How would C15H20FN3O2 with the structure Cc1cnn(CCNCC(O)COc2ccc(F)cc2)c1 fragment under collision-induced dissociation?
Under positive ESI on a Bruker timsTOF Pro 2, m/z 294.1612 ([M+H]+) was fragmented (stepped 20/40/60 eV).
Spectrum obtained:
minor (0-5%) at m/z 75.0231 [C6H3+], 82.0652 [C5H8N+], 84.0809 [C5H10N+], 109.0766 [C6H9N2+].
intermediate (5-30%) at m/z 77.0385 [C6H5+], 95.0294 [C6H4F+], 97.0451 [C6H6F+], 100.0759 [C5H10NO+], 103.0544 [C8H7+], 123.0608 [C8H8F+], 125.0401 [C7H6FO+], 151.0558 [C9H8FO+].
dominant (30-100%) at m/z 212.1087 [C11H15FNO2+], 294.1619 [C15H21FN3O2+].
